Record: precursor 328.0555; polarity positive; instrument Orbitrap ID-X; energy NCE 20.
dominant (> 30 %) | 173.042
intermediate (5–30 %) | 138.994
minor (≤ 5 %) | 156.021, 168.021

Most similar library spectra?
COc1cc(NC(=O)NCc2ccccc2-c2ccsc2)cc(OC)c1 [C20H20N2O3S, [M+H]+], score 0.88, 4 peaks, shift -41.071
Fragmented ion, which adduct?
[M+H]+
Which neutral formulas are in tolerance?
C18H14ClNOS (-0.7 ppm), C10H9F4N3O5 (+1.2 ppm), C8H14FN5O4S2 (+3.4 ppm); 41 CHNOPSFCl formulas within 5 ppm
Formula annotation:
C18H14ClNOS
List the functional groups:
amide, benzene ring, thiophene, aryl chloride
Predicted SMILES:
O=C(NCc1ccccc1-c1ccsc1)c1cccc(Cl)c1
